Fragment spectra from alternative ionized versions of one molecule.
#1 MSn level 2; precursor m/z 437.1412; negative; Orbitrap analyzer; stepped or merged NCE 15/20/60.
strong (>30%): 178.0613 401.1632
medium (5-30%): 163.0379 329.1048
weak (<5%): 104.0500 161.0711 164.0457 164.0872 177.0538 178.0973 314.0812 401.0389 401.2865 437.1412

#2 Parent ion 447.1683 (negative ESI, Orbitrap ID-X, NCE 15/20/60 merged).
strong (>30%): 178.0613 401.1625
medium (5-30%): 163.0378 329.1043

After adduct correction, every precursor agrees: 402.1718 from 437.1412 as [M+Cl]-, 402.1701 from 447.1683 as [M+HCOO]-.
1. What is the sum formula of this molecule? C20H23FN4O4
2. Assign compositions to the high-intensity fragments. from the [M+Cl]- precursor, 401.1632 C20H22FN4O4-; 178.0613 C8H8N3O2-
3. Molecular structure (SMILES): COCCCn1c(C(=O)Nc2ccc(C)c(F)c2)cc2c(=O)n(C)c(=O)n(C)c21
